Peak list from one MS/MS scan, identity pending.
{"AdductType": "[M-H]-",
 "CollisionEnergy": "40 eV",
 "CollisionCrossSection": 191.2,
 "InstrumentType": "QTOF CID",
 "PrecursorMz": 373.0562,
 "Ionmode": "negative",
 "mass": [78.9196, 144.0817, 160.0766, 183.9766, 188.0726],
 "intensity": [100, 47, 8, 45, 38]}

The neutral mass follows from [M-H]- as 373.0562 + 1.0073 = 374.0635 Da.
Allowing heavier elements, C18H19BrN2O2 fits at +1.3 ppm (RDBE 10).
Assigned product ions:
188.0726 C11H10NO2-, loss of C7H8BrN
183.9766 C7H7BrN-, loss of C11H11NO2
160.0766 C10H10NO-, loss of C8H8BrNO
144.0817 C10H10N-, loss of C8H8BrNO2
78.9196 Br-, loss of C18H18N2O2; bromide
Give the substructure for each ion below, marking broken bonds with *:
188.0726 *C(=O)CNC(=O)c1ccc(C)c(C)c1
183.9766 *Nc1ccc(Br)c(C)c1
160.0766 *CNC(=O)c1ccc(C)c(C)c1
The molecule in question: N-(4-bromo-3-methylphenyl)-2-[(3,4-dimethylphenyl)formamido]acetamide (C18H19BrN2O2), SMILES Cc1ccc(C(=O)NCC(=O)Nc2ccc(Br)c(C)c2)cc1C.
